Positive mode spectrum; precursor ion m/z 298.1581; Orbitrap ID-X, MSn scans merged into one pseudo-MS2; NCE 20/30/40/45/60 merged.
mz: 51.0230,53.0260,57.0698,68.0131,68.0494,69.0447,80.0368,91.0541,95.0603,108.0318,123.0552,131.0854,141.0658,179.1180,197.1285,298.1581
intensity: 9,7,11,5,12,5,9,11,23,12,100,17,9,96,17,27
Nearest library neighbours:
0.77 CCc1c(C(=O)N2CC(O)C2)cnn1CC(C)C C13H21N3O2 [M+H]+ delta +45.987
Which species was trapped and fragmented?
[M+H]+
Formulas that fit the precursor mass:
C13H25ClFNO3 (+0.4 ppm), C14H23N3O2S (-0.9 ppm), C12H17F2N7 (-1.8 ppm), C14H20F5N (-2.6 ppm), C16H24ClNO2 (+4.3 ppm); 11 CHNOPSFCl formulas within 5 ppm
From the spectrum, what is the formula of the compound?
C14H23N3O2S
Note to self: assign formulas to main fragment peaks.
179.1180 C10H15N2O+; 123.0552 C6H7N2O+; 95.0603 C5H7N2+; 68.0494 C4H6N+; 68.0131 C3H2NO+; 57.0698 C4H9+; 53.0260 C3H3N+; 51.0230 C4H3+
Any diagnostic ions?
57.0698 = butyl cation
Structure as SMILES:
CCc1c(C(=O)N2CC[S+]([O-])CC2)cnn1CC(C)C
Library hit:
4-[5-ethyl-1-(2-methylpropyl)-1H-pyrazole-4-carbonyl]-1lambda4-thiomorpholin-1-one
